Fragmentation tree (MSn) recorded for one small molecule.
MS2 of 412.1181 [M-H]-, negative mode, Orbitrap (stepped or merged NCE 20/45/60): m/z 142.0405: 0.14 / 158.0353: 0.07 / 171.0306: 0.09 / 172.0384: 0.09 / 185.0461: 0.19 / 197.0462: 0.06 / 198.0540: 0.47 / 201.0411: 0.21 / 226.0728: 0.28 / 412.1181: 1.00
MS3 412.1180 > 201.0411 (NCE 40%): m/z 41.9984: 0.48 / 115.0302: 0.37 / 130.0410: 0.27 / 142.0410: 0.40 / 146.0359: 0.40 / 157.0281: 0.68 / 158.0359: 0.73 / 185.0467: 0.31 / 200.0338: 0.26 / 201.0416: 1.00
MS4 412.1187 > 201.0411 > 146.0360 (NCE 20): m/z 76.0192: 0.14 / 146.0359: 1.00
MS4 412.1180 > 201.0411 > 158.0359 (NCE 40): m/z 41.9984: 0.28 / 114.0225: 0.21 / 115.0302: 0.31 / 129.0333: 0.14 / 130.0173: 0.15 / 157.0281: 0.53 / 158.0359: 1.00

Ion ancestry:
C20H19ClN5O3- -(C11H14ClNO)-> C9H5N4O2- -(C2HNO)-> C7H4N3O-
C20H19ClN5O3- -(C11H14ClNO)-> C9H5N4O2- -(CHNO)-> C8H4N3O-
- What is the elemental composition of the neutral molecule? C20H20ClN5O3
- SMILES: [N+](=O)([O-])c1cc2c(=O)[nH]cnc2cc1N1CCN(C(C)c2ccccc2Cl)CC1
